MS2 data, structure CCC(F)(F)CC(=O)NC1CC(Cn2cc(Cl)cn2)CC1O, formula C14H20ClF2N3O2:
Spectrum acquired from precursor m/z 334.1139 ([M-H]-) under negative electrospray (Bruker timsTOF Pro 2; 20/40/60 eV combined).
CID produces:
mz,intensity
96.0452,3
100.9916,41
240.0549,17
294.1022,100
314.1090,8
334.1148,7
